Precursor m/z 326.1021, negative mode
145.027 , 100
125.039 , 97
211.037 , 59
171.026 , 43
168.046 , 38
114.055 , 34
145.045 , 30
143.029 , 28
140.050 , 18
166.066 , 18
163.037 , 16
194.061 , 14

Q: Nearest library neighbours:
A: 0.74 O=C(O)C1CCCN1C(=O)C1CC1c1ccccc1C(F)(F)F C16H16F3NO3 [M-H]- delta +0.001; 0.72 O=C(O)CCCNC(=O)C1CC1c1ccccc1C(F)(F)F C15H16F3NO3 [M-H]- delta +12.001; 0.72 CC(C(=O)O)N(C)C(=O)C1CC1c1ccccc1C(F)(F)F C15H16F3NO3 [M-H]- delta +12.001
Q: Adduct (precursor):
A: [M-H]-
Q: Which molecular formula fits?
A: C16H16F3NO3
Q: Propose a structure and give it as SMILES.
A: O=C(NC1(C(=O)O)CCC1)C1CC1c1ccccc1C(F)(F)F
Q: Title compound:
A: 1-{2-[2-(trifluoromethyl)phenyl]cyclopropaneamido}cyclobutane-1-carboxylic acid
Q: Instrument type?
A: Bruker timsTOF Pro 2
Q: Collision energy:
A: 60 eV
Q: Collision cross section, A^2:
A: 180.6
